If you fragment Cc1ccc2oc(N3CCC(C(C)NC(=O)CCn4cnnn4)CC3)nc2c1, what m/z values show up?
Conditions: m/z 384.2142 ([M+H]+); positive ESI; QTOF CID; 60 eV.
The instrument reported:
small (below 5%) | 79.055 [C6H7+]	147.065	148.069	243.150 [C15H19N2O+]
medium (5-30%) | 77.039 [C6H5+]	91.055 [C7H7+]	107.050 [C7H7O+]	133.053	134.060 [C8H8NO+]	149.071 [C8H9N2O+]	175.087 [C10H11N2O+]
large (above 30% of base peak) | 161.071 [C9H9N2O+]
